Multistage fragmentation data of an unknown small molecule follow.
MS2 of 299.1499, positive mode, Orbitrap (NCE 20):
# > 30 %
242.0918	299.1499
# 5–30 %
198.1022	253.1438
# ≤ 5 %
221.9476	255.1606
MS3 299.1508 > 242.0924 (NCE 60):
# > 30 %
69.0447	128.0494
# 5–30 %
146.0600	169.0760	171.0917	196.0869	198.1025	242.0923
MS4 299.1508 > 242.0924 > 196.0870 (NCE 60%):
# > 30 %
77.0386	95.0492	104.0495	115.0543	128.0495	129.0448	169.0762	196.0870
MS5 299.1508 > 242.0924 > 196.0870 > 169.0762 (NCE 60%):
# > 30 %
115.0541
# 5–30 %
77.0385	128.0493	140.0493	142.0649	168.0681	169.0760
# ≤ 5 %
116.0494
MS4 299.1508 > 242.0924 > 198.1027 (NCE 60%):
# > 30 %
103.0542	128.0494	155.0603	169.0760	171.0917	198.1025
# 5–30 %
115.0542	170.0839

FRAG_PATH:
C16H19N4O2+ -(C3H7N)-> C13H12N3O2+ -(CH2O2)-> C12H10N3+ -(CHN)-> C11H9N2+
C16H19N4O2+ -(C3H7N)-> C13H12N3O2+ -(CO2)-> C12H12N3+
ADDUCT: [M+H]+
FORMULA: C16H18N4O2
SMILES: CN1CCN(c2nc(C(=O)O)cc(-c3ccccc3)n2)CC1
